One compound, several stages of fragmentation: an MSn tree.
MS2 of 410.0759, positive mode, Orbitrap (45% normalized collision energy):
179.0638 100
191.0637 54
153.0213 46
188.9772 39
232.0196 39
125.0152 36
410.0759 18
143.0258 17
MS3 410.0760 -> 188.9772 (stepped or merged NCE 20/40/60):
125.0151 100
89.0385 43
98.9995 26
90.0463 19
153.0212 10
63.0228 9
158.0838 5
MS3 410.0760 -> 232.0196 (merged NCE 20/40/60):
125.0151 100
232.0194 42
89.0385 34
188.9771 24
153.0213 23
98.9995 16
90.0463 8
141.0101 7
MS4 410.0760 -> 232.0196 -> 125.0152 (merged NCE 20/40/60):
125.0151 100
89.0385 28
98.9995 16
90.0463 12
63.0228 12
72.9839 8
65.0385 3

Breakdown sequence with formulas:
C18H21ClN3O2S2+ -(C11H15N3S)-> C7H6ClO2S+
C18H21ClN3O2S2+ -(C9H10N2S)-> C9H11ClNO2S+ -(C2H5NO2S)-> C7H6Cl+
ADDUCT	[M+H]+
FORMULA	C18H20ClN3O2S2
SMILES	c1ccc(S(=O)(=O)NCCn2nc(C)c(-c3ccsc3)c2C)c(C)c1Cl
